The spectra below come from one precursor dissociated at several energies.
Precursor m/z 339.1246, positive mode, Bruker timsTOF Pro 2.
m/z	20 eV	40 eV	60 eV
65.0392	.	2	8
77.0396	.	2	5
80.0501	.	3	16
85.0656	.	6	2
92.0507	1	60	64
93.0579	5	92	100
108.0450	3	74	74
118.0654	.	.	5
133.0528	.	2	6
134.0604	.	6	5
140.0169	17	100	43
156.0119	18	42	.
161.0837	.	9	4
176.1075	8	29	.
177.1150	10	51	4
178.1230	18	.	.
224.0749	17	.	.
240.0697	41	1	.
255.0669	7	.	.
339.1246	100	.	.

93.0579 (C6H7N+) becomes the base peak at high energy, while 339.1246 (C13H19N6O3S+) holds that role at low energy.
Name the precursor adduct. [M+H]+. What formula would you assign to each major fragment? 240.0697 C11H14NO3S+, 224.0749 C11H14NO2S+, 178.1230 C11H16NO+, 176.1075 C11H14NO+, 156.0119 C6H6NO2S+, 140.0169 C6H6NOS+, 93.0579 C6H7N+, 92.0507 C6H6N+. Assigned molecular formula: C13H18N6O3S. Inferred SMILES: CC(C)CC(=O)Nc1ccc(S(=O)(=O)Nc2nnn(C)n2)cc1.
